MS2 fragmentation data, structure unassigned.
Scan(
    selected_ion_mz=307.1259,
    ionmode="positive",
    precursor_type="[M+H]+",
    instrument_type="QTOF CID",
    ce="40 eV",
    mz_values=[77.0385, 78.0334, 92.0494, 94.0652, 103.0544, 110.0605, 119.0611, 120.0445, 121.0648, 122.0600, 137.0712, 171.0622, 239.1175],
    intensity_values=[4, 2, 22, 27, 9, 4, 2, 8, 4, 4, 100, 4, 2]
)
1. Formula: C16H16F2N2O2
2. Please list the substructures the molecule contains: amide, benzene ring, pyridine
3. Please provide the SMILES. c1cc(OC(F)F)ccc1C(C)NC(=O)c1ccc(C)nc1
